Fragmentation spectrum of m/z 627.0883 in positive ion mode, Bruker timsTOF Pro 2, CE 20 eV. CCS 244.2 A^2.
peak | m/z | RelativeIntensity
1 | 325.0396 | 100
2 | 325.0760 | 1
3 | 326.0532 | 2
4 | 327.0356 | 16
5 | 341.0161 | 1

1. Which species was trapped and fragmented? [2M+Na]+
2. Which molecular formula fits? C12H15ClN2O3S
